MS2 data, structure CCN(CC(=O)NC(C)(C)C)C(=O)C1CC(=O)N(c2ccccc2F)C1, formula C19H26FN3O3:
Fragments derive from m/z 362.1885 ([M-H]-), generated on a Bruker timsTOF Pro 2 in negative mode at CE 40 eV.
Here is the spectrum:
[110.0409, 100] C6H5FN- / [111.0313, 7] C5H5NO2- / [118.0304, 7] C7H4NO- / [123.0328, 32] C6H5NO2- / [140.0698, 13] / [140.0736, 13] / [152.0715, 45] C8H10NO2- / [157.1352, 41] C8H17N2O-
Ion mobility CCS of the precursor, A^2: 190.7
